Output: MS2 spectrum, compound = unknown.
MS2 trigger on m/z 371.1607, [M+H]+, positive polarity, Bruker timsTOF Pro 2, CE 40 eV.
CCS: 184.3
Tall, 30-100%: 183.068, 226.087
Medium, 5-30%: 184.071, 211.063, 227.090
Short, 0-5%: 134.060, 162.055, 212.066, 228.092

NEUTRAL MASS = 370.1529
FORMULA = C20H22N2O5
GROUPS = carboxylic acid; amide; methoxy; aniline nitrogen; benzene ring; morpholine
SMILES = COc1ccc(Nc2ccccc2C(=O)N2CCOC(CC(=O)O)C2)cc1
